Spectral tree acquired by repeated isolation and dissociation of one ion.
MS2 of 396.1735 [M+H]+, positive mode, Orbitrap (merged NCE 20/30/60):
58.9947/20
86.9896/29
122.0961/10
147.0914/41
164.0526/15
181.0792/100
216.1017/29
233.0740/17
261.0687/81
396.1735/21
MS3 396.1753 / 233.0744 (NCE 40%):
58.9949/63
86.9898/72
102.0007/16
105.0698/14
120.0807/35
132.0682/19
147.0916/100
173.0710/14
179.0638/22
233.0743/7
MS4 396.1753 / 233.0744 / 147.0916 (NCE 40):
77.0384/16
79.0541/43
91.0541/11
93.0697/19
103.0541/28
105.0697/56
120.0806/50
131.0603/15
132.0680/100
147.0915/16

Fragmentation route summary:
C22H26N3O2S+, minus C10H13NO gives C12H13N2OS+, minus C3H2OS gives C9H11N2+
FORMULA	C22H25N3O2S
SMILES	Cc1cc(C)c(NC(=O)CC2SC(Nc3ccc(C)c(C)c3)=NC2=O)c(C)c1
